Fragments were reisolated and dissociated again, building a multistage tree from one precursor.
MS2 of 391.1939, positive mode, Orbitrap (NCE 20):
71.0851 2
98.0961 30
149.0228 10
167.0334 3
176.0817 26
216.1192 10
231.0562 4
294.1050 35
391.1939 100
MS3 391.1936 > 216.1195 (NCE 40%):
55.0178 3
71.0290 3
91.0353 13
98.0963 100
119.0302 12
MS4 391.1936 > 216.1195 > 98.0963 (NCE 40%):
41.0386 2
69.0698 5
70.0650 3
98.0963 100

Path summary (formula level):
C20H25F2N4O2+ -(C9H9N3O)-> C11H16F2NO+ -(C5H4F2O)-> C6H12N+
ADDUCT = [M+H]+
FORMULA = C20H24F2N4O2
SMILES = O=C(C1CC(F)(F)C1)N1CCC(COc2ccc3nc(C4CC4)cn3n2)CC1
